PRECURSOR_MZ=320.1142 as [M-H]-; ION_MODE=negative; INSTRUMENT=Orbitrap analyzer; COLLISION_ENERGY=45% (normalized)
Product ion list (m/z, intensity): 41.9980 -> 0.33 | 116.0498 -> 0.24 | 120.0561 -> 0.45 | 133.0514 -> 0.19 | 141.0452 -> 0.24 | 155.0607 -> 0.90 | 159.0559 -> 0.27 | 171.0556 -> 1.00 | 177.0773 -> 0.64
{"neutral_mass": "321.1226", "precursor_ion": "C17H14N5O2-", "fragments": "177.0773 C8H9N4O-, 171.0556 C10H7N2O-, 159.0559 C9H7N2O-, 155.0607 C10H7N2-, 141.0452 C9H5N2-, 120.0561 C6H6N3-, 116.0498 C8H6N-, 41.9980 CNO-", "diagnostic_ions": "41.9980 = cyanate", "formula": "C17H15N5O2", "rdbe": "13", "groups": "amide, benzene ring, indole", "smiles": "Cn1cccc1-c1noc(CNC(=O)c2ccc3[nH]ccc3c2)n1"}
